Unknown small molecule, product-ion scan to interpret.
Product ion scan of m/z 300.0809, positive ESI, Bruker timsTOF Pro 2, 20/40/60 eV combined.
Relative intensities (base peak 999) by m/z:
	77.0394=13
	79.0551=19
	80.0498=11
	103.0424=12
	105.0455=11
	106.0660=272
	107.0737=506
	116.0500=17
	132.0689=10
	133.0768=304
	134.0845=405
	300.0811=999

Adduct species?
[M+H]+
Molecular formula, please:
C15H13N3O2S
Compound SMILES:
N#Cc1cccc(S(=O)(=O)Nc2ccc3c(c2)CCN3)c1
